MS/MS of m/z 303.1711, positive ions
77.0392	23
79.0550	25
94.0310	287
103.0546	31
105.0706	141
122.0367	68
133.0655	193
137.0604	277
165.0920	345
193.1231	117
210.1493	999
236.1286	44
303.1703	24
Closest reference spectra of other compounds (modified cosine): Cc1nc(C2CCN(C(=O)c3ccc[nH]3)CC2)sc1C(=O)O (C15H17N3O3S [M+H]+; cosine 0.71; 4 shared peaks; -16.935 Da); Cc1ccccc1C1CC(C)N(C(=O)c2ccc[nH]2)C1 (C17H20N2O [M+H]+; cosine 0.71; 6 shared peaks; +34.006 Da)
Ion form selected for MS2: [M+H]+
Which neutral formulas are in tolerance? C17H22N2O3 (+2.6 ppm), C15H19FN6 (-5.6 ppm), C10H19FN8O2 (+7.7 ppm); 21 CHNOPSFCl formulas within 10 ppm
Determine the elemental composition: C17H22N2O3
Which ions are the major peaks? 210.1493 C12H20NO2+; 165.0920 C10H13O2+; 137.0604 C8H9O2+; 133.0655 C9H9O+; 94.0310 C5H4NO+
Key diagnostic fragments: 77.0392 = phenyl
Substructures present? amide, methoxy, benzene ring
Any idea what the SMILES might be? c1(OC)ccc(CCCNC(=O)c2ccc[nH]2)cc1OCC
Which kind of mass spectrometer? Bruker timsTOF Pro 2
Which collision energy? 20/40/60 eV combined
CCS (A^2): 165.5
